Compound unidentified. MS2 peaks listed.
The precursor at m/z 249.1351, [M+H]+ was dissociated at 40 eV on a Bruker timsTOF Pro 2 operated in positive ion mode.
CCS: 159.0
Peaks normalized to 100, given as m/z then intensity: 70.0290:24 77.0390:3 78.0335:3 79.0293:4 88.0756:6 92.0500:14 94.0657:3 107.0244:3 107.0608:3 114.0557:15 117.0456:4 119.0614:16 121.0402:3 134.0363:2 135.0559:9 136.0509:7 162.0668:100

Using [M+H]+, the arithmetic 249.1351 - 1.0073 gives 248.1278 Da for M.
Filtering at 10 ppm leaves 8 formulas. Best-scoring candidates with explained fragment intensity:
C12H16N4O2 +2.0 ppm, 98%
C9H17FN4O3 -2.6 ppm, 24%
C7H17ClN8 +5.5 ppm, 50%
The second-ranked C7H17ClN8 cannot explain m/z 114.0557, whereas C12H16N4O2 assigns it as C5H8NO2+.
Fragment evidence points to C12H16N4O2; deviation +2.0 ppm, 7 rings plus double bonds.
Consistent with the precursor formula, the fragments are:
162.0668 C8H8N3O+, loss of morpholine (C4H9NO)
136.0509 C6H6N3O+, loss of C6H11NO
119.0614 C7H7N2+, loss of C5H10N2O2
117.0456 C7H5N2+, loss of C5H12N2O2
114.0557 C5H8NO2+, loss of C7H9N3
88.0756 C4H10NO+, loss of C8H7N3O
70.0290 C3H4NO+, loss of C9H13N3O
Candidate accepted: O=C(Nc1ccc(C2CC2)nn1)N1CCOCC1, C12H16N4O2.
